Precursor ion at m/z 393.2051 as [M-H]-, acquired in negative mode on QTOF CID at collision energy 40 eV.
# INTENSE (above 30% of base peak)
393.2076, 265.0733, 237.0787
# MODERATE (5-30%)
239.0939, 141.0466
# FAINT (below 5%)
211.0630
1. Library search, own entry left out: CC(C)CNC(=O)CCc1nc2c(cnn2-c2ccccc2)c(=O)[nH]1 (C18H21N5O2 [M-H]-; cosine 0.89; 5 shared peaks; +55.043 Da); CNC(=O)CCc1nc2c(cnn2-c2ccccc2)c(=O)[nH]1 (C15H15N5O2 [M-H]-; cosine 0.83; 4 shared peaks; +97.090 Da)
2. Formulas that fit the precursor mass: C12H28FN10O2P (+1.4 ppm), C21H26N6O2 (+1.7 ppm), C15H31ClN6O4 (+7.2 ppm); 66 CHNOPSFCl formulas within 10 ppm
3. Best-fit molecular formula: C21H26N6O2
4. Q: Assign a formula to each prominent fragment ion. 265.0733 C14H9N4O2-, 239.0939 C13H11N4O-, 237.0787 C13H9N4O-
5. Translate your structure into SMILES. CC1CCC(CNC(=O)CCc2nc3c(cnn3-c3ccccc3)c(=O)[nH]2)N1C
